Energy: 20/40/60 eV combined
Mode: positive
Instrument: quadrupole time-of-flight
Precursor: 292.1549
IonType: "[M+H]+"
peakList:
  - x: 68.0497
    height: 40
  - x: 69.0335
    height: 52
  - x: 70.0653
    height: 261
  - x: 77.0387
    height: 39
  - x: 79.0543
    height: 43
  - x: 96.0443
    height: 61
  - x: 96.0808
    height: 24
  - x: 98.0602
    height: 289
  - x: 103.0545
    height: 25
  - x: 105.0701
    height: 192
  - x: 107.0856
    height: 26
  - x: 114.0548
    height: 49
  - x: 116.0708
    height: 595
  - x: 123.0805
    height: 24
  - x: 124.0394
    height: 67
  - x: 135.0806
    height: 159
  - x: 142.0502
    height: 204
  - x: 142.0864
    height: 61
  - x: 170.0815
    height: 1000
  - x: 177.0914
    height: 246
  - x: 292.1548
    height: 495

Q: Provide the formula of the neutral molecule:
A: C16H21NO4
Q: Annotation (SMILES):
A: Cc1cccc(OCCC(=O)N2CCC(C(=O)O)C2)c1C
